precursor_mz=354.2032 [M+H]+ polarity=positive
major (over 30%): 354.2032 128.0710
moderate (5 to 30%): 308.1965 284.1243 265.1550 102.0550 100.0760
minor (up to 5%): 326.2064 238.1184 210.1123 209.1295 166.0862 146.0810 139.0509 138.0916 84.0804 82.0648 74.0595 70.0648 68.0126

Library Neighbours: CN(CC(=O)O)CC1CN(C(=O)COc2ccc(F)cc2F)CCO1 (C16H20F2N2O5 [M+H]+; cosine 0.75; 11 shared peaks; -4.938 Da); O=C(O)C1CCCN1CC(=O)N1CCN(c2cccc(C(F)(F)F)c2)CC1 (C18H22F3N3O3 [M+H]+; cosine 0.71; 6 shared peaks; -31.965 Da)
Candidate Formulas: C17H27N3O5 (+2.4 ppm), C15H24FN7O2 (-4.6 ppm), C17H30ClF2NO2 (+7.4 ppm); 35 CHNOPSFCl formulas within 10 ppm
Formula: C17H27N3O5
Fragments: 308.1965 C16H26N3O3+; 284.1243 C12H18N3O5+; 265.1550 C14H21N2O3+; 128.0710 C6H10NO2+; 102.0550 C4H8NO2+
Neutral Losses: CH2O2 (formic acid (or H2O + CO)) to 308.1965
Diagnostic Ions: 100.0760 = methylene-morpholinium
Smiles: CCC(CC)c1cc(C(=O)N2CCOC(CN(C)CC(=O)O)C2)on1
Instrument: Bruker timsTOF Pro 2
Collision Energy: stepped 20/40/60 eV
Ccs: 188.5
